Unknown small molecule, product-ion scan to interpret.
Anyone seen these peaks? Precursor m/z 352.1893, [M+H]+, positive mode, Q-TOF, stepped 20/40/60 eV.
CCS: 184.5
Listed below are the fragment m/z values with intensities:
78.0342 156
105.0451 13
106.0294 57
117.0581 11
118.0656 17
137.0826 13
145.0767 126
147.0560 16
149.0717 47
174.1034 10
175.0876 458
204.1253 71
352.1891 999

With [M+H]+ as the ion type, we get M = 352.1893 - 1.0073 = 351.1820.
formula_candidates=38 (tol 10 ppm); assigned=C18H21N7O; error=+3.6 ppm; rdbe=12
The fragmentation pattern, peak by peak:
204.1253 C10H14N5+, loss of C8H8N2O
175.0876 C10H11N2O+, loss of C8H11N5
149.0717 C8H9N2O+, loss of C10H13N5
145.0767 C9H9N2+, loss of C9H13N5O
106.0294 C6H4NO+, loss of C12H18N6
78.0342 C5H4N+, loss of C13H18N6O
The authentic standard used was 1-{5-propyl-[1,2,4]triazolo[1,5-a]pyrimidin-7-yl}-4-(pyridine-2-carbonyl)piperazine, C18H21N7O, SMILES CCCc1cc(N2CCN(C(=O)c3ccccn3)CC2)n2ncnc2n1.
